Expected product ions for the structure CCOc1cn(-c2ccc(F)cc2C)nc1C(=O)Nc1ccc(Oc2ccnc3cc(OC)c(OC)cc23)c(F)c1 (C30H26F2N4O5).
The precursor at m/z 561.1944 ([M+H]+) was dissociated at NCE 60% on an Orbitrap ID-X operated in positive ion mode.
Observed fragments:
368.104	100
353.081	2
352.073	3
341.093	47	C18H14FN2O4+
326.070	3
325.062	6	C17H10FN2O4+
315.114	5	C17H16FN2O3+
314.106	39	C17H15FN2O3+
299.083	3	C16H12FN2O3+
297.067	3	C16H10FN2O3+
283.088	3	C16H12FN2O2+
247.088	4	C13H12FN2O2+
221.069	2
190.050	3	C10H8NO3+
189.079	74
136.056	3
